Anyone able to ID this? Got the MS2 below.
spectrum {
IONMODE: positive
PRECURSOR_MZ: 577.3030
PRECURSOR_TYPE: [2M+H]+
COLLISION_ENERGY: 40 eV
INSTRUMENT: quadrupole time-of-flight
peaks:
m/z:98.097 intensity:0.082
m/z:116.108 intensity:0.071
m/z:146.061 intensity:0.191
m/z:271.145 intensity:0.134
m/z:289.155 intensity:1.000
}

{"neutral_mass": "288.1474", "precursor_ion": "C32H41N4O6+", "fragments": "289.155 C16H21N2O3+, 271.145 C16H19N2O2+, 146.061 C9H8NO+, 116.108 C6H14NO+, 98.097 C6H12N+", "formula": "C16H20N2O3", "rdbe": "8", "groups": "amide, lactam, alcohol, benzene ring, piperidine", "smiles": "CC1CN(C(=O)C2CC(=O)Nc3ccccc32)CCC1O"}
